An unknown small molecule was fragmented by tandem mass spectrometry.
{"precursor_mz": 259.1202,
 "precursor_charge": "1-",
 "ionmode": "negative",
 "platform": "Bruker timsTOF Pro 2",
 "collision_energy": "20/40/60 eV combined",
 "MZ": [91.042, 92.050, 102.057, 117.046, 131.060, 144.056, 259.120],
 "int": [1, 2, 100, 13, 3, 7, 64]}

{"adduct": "[M-H]-", "formula": "C13H16N4O2", "smiles": "CC(C(=O)O)N(C)Cc1cnn(-c2ccccc2)n1"}
